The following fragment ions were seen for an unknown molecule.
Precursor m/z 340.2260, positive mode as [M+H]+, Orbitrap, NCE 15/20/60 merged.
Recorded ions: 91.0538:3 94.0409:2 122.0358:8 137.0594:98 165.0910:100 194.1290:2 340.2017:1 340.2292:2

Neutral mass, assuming [M+H]+: 340.2260 - 1.0073 = 339.2187 Da.
How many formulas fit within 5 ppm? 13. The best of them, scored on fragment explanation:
C12H27F2N7O2 -2.1 ppm, 6%
C22H29NO2 -3.3 ppm, 100%
C14H31ClFN5O -4.1 ppm, 98%
Chosen: C22H29NO2. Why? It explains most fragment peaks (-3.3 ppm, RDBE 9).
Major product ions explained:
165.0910 C10H13O2+, loss of C12H17N
137.0594 C8H9O2+, loss of C14H21N
122.0358 C7H6O2+, loss of C15H24N
91.0538 C7H7+, loss of C15H23NO2; benzyl/tropylium
Annotation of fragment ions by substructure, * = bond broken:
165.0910 *Cc1ccc(OCC)c(OC)c1
122.0358 *Oc1ccc(*)cc1OC
Our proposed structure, CCOc1ccc(CNCC2(c3ccccc3)CCCC2)cc1OC, matches the formula C22H29NO2.
